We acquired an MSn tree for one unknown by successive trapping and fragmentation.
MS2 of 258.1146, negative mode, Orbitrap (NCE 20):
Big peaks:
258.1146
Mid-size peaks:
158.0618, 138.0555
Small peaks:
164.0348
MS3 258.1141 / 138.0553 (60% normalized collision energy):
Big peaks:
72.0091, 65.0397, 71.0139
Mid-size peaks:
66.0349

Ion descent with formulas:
C12H17FNO4-, minus C5H9FO2 gives C7H8NO2-
Adduct: [M-H]-
Formula: C12H18FNO4
Smiles: CC(C)(C)OC(=O)N1C2CC(F)C(C2)C1C(=O)O
